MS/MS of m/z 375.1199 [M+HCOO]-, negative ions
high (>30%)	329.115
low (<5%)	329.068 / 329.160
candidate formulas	C17H18N2O5 (+0.4 ppm), C17H24ClFOS (-1.0 ppm), C10H18N8O3S (-1.7 ppm); 32 CHNOPSFCl formulas within 5 ppm
formula	C17H18N2O5
precursor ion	C18H19N2O7-
smiles	Cc1cc(C2(NC(=O)c3cccc(C(=O)O)c3)CCOCC2)on1
instrument	Orbitrap ID-X
collision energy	20% (normalized)
